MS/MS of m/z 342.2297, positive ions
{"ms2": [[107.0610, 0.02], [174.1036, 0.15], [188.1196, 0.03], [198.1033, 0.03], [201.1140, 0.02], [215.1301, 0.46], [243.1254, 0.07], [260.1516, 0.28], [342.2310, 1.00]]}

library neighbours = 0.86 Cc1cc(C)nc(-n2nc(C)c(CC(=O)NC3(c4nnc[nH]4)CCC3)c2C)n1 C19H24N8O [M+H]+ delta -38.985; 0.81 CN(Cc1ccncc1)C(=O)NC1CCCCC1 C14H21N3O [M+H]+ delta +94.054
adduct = [M+H]+
neutral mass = 341.2216
formula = C19H27N5O
precursor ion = C19H28N5O+
rdbe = 9
groups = amide, pyrazole, pyrimidine
smiles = c1(C)cc(C)nc(-n2nc(C)c(CC(=O)NC3(CC)CCC3)c2C)n1
instrument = Bruker timsTOF Pro 2
collision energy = stepped 20/40/60 eV
ccs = 192.3
